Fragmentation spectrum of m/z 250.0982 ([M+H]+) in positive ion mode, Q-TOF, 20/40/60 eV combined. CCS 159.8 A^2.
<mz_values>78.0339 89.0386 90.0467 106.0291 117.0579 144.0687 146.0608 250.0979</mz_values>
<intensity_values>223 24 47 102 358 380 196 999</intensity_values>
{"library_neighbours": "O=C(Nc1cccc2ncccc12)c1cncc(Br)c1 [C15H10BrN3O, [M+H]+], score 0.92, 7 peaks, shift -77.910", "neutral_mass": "249.0902", "formula": "C15H11N3O", "groups": "amide, benzene ring, pyridine", "smiles": "O=C(Nc1cccc2ncccc12)c1cccnc1"}
